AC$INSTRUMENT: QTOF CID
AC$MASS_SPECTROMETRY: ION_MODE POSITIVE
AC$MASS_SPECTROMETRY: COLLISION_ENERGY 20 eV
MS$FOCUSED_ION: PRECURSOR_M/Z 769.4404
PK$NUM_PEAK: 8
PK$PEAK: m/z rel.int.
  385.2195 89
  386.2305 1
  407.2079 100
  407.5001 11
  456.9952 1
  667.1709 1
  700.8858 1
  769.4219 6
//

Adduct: [2M+H]+. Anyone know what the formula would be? C21H28N4O3.
